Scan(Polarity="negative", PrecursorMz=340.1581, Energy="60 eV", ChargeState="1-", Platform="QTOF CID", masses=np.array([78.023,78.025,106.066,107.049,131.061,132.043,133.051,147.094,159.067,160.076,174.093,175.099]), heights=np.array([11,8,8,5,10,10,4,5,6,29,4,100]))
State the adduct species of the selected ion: [M-H]-. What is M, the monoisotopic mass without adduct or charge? 341.1652. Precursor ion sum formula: C18H19FN5O-. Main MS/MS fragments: 175.099 C9H11N4-; 159.067 C8H7N4-; 131.061 C8H7N2-. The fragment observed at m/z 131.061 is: C8H7N2-. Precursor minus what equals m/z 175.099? C9H8FNO. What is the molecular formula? C18H20FN5O. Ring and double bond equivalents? 11. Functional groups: urea; benzene ring; pyridine; aryl fluoride. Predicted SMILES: CC(C)c1nnc2ccc(NC(=O)NCCc3cccc(F)c3)cn12.
